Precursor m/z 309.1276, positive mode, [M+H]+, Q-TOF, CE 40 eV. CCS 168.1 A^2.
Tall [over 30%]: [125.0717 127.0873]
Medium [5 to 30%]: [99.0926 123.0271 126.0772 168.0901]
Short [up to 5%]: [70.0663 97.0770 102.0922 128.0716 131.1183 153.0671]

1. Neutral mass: 308.1195
2. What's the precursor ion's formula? C15H21N2O3S+
3. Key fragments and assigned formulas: 127.0873 C6H11N2O+, 125.0717 C6H9N2O+, 123.0271 C7H7S+
4. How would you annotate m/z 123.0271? C7H7S+
5. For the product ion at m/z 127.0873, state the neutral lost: C9H10O2S
6. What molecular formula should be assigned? C15H20N2O3S
7. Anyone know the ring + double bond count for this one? 7
8. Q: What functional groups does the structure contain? amide; lactam; methoxy; thioether; benzene ring; piperazine
9. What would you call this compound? 1-(2-methoxyethyl)-4-[2-(phenylsulfanyl)acetyl]piperazin-2-one
10. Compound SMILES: COCCN1CCN(C(=O)CSc2ccccc2)CC1=O
